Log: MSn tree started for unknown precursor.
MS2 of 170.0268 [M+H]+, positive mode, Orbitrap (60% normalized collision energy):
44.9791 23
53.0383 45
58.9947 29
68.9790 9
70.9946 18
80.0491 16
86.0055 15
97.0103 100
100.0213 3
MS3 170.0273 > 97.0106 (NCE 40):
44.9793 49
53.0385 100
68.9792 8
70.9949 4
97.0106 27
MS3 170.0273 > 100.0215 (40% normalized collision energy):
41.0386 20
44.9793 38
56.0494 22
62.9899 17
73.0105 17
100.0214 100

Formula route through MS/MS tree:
C7H8NO2S+ -(C3H2O2)-> C4H6NS+
Formula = C7H7NO2S
Smiles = O=C(O)c1scnc1C1CC1
